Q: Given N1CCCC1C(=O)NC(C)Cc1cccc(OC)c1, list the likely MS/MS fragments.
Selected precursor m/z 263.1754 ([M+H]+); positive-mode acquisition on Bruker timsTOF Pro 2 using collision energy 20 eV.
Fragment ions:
mz, I(rel)
70.0660, 31
121.0657, 12
149.0970, 65
166.1235, 93
263.1759, 100
CCS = 159.3
